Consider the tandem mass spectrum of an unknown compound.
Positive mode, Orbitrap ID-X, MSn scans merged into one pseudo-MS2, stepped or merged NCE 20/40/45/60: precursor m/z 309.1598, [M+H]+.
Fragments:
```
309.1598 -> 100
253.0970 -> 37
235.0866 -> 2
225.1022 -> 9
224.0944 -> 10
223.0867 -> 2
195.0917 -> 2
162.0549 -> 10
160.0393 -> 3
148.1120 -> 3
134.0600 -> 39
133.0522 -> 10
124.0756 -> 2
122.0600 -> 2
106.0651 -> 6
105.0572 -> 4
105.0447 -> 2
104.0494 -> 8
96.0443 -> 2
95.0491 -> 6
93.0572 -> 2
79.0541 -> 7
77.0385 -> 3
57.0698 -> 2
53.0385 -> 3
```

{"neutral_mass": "308.1525", "neutral_losses": "C4H8 (butene) to 253.0970", "formula": "C19H20N2O2", "rdbe": "11", "groups": "amide; benzene ring; pyridine; furan", "smiles": "CCCCN(C(=O)c1cc2nc(C)ccc2o1)c1ccccc1"}
